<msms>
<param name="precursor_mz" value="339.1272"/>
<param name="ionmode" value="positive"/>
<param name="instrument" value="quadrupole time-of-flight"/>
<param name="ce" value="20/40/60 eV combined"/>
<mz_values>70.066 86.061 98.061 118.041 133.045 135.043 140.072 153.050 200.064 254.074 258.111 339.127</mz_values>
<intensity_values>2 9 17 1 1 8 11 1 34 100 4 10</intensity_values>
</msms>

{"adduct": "[M+H]+", "formula": "C15H16F2N4O3", "rdbe": "9", "groups": "lactam, pyridine", "smiles": "O=C1CCCN1CCc1nc(-c2cccnc2OCC(F)F)no1"}
